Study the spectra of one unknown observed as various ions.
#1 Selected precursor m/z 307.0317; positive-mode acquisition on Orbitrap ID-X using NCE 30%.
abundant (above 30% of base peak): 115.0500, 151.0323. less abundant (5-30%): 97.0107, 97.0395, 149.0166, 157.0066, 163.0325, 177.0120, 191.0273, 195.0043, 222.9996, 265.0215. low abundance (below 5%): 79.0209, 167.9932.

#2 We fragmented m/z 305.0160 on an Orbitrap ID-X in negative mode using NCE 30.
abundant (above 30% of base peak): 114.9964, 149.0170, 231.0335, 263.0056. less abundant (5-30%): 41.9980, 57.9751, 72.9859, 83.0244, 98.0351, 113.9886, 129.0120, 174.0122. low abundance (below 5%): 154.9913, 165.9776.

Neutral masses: 306.0244 from 307.0317 as [M+H]+, 306.0233 from 305.0160 as [M-H]-.
formula	C12H10N4O2S2
fragments	from the [M+H]+ precursor, 265.0215 C10H9N4OS2+; 222.9996 C9H7N2OS2+; 191.0273 C9H7N2OS+; 157.0066 C5H5N2O2S+; 151.0323 C7H7N2S+
smiles	Cc1nnc(SCC(=O)Nc2nc3ccccc3s2)o1
